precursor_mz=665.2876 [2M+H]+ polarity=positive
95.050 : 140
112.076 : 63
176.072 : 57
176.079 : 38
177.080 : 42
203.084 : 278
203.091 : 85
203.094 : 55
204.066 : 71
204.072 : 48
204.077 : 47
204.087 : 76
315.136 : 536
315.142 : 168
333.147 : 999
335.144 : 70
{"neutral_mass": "332.1406", "formula": "C14H24N2O5S", "fragments": "333.147 C14H25N2O5S+; 315.136 C14H23N2O4S+; 203.084 C8H15N2O2S+; 112.076 C6H10NO+; 95.050 C6H7O+", "smiles": "CCS(=O)(=O)N1CCC(C(=O)NC2CCCC2C(=O)O)CC1", "instrument": "Bruker timsTOF Pro 2", "collision_energy": "20/40/60 eV combined", "ccs": "250.7"}
